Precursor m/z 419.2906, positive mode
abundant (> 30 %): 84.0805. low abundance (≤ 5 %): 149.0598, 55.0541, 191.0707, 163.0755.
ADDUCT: [M+H]+
FORMULA: C24H38N2O4
RDBE: 7
CLASS: Organoheterocyclic compounds > Benzodioxanes > Benzo-1,4-dioxanes
GROUPS: amide, alcohol, tertiary amine, benzene ring, pyrrolidine, long alkyl chain
SMILES: CCCCCCCCC(=O)NC(CN1CCCC1)C(O)c1ccc2c(c1)OCCO2
INSTRUMENT: Orbitrap ID-X
COLLISION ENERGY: NCE 60%
